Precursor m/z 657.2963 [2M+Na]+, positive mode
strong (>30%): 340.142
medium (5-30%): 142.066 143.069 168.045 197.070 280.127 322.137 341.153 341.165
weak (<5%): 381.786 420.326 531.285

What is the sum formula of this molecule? C17H20FN3O2. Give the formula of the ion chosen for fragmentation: C34H40F2N6NaO4+. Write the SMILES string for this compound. O=C(NCCc1ccc2ccccc2n1)N1CC(F)CC1CO. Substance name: 4-fluoro-2-(hydroxymethyl)-N-[2-(quinolin-2-yl)ethyl]pyrrolidine-1-carboxamide. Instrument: Bruker timsTOF Pro 2. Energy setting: 60 eV. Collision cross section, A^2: 244.7.
